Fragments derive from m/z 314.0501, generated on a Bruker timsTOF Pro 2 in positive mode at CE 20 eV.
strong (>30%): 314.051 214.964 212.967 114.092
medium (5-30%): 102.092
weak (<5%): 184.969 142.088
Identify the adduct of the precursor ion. [M+H]+
Which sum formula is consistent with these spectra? C12H16BrN3O2
Please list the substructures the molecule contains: amide, tertiary amine, pyridine, morpholine, aryl bromide
Deduced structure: CC1CN(CC(=O)Nc2ccc(Br)cn2)CCO1
What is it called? N-(5-bromopyridin-2-yl)-2-(2-methylmorpholin-4-yl)acetamide
